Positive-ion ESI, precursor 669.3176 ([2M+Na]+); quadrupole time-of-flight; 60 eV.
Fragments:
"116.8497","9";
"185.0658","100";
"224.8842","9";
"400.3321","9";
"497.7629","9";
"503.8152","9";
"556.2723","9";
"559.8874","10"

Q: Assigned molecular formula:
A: C19H21N3O2
Q: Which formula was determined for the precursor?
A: C38H42N6NaO4+
Q: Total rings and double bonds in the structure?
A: 11
